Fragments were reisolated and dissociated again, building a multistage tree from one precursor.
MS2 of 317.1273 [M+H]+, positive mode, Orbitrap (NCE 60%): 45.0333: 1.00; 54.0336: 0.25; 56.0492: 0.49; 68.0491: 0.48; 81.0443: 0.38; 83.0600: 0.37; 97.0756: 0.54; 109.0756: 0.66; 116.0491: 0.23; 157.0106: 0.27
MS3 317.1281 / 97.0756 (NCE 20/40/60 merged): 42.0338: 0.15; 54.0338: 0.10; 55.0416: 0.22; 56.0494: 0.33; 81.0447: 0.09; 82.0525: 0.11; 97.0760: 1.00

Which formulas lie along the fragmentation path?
C12H21N4O4S+, minus C7H12N2O4S gives C5H9N2+
{"formula": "C12H20N4O4S", "name": "1-{4-[(1,4-dimethyl-1H-pyrazol-5-yl)sulfonyl]piperazin-1-yl}-2-methoxyethan-1-one", "smiles": "COCC(=O)N1CCN(S(=O)(=O)c2c(C)cnn2C)CC1"}
